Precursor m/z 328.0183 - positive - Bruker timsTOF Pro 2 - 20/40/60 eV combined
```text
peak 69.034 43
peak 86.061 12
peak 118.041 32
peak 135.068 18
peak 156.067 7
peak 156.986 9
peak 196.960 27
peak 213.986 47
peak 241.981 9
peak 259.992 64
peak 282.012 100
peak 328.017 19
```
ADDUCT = [M+H]+
FORMULA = C13H14BrNO4
NEUTRAL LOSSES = CH2O2 (formic acid (or H2O + CO)) to 282.012
SMILES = O=C(NCC(Oc1ccc(Br)cc1)C(=O)O)C1CC1
